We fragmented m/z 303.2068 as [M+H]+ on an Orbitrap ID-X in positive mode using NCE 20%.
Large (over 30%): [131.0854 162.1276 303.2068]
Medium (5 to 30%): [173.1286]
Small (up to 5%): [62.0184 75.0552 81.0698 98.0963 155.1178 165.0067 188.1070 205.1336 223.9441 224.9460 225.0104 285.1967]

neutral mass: 302.1994
formula: C18H26N2O2
groups: alcohol, urea, benzene ring
smiles: CN(C(=O)NC1CCC(O)CC1)C1CCc2ccccc2C1
